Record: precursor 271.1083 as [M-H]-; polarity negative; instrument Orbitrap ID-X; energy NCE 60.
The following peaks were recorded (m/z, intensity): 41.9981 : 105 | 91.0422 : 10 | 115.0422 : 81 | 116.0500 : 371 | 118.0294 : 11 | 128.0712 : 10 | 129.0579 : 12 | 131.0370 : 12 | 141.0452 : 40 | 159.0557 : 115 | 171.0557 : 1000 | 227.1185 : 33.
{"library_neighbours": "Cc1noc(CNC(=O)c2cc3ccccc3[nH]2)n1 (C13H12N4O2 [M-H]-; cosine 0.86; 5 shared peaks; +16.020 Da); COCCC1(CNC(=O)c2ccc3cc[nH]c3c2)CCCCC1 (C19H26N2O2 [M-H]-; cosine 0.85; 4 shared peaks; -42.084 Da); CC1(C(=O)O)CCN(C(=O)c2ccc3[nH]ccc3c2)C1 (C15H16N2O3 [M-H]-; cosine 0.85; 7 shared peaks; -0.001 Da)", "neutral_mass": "272.1161", "candidate_formulas": "C15H16N2O3 (-1.9 ppm), C10H16F4N2O2 (+2.9 ppm), C7H18ClFN6O2 (-3.0 ppm); 13 CHNOPSFCl formulas within 5 ppm", "formula": "C15H16N2O3", "smiles": "O=C(O)CC1CCCN1C(=O)c1ccc2cc[nH]c2c1"}
